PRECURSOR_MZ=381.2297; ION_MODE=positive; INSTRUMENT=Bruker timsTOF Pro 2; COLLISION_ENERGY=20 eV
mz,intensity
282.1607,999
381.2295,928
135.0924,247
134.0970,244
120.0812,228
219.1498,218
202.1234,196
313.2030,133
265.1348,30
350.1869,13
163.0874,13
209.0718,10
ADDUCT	[M+H]+
FRAGMENTS	282.1607 C17H20N3O+; 135.0924 C8H11N2+; 134.0970 C9H12N+
FORMULA	C22H28N4O2
GROUPS	amide; benzene ring; pyrazole
SMILES	CC1CCc2n[nH]cc2C1C(=O)NCc1ccccc1CN(C)C(=O)C1CC1
